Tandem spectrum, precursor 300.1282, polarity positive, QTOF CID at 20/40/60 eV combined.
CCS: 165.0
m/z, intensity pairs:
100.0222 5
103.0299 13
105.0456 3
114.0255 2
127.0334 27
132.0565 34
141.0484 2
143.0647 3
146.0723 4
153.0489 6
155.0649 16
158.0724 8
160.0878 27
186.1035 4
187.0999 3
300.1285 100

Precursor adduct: [M+H]+. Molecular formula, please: C15H17N5S. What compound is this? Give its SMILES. c1(N2CCCN(c3nc(C)cs3)CC2)ccc(C#N)cn1.
